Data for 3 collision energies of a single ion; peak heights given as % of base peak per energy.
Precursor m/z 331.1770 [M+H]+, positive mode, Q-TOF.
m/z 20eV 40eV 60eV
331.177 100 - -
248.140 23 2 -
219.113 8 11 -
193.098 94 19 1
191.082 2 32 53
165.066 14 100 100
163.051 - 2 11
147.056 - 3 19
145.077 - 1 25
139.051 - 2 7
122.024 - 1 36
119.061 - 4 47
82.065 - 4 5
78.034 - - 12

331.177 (C17H23N4O3+) is most intense at low collision energy but is overtaken by 165.066 (C8H9N2O2+) at high collision energy.
FRAGMENTS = 248.140 C13H18N3O2+; 219.113 C12H15N2O2+; 193.098 C10H13N2O2+; 191.082 C10H11N2O2+; 165.066 C8H9N2O2+; 163.051 C8H7N2O2+; 147.056 C8H7N2O+; 145.077 C9H9N2+
FORMULA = C17H22N4O3
SMILES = CCOC(=O)c1ccc(N2CCN(Cc3cc(C)on3)CC2)nc1
NAME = ethyl 6-{4-[(5-methyl-1,2-oxazol-3-yl)methyl]piperazin-1-yl}pyridine-3-carboxylate
